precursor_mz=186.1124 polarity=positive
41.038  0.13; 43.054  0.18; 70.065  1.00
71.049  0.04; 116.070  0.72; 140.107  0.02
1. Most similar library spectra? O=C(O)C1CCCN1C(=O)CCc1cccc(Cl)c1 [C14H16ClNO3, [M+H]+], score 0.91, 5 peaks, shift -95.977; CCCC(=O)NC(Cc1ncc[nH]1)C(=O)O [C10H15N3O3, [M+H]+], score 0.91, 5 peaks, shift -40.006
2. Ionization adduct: [M+H]+
3. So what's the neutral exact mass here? 185.1052
4. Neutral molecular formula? C9H15NO3
5. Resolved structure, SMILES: CC(C)C(=O)N1CCCC1C(=O)O
6. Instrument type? Orbitrap ID-X
7. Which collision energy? 30% (normalized)
